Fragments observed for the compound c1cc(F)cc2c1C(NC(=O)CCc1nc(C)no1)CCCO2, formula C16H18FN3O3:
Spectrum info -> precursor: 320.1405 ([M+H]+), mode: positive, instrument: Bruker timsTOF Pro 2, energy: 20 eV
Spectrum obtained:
109.0462 27 C7H6F+
139.0509 79
156.0774 74
165.0720 999 C10H10FO+
Collision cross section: 177.8
